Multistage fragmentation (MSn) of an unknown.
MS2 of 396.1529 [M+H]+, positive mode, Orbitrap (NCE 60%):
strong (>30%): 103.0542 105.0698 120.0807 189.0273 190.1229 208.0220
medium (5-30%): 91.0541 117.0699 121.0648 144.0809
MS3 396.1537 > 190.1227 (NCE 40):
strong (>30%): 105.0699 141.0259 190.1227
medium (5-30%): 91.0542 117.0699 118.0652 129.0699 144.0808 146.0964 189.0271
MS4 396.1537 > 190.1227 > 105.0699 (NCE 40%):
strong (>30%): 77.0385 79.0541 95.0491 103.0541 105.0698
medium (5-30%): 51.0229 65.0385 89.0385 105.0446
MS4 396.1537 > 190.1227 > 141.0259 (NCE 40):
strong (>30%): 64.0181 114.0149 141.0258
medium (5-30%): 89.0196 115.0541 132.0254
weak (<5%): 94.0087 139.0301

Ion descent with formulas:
C19H21F3N3O3+ -(C7H5F3N2O2)-> C12H16NO+ -(C4H7NO)-> C8H9+
Formula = C19H20F3N3O3
Smiles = O=C(NC(CN1CCOCC1)c1ccccc1)c1cc(C(F)(F)F)c[nH]c1=O
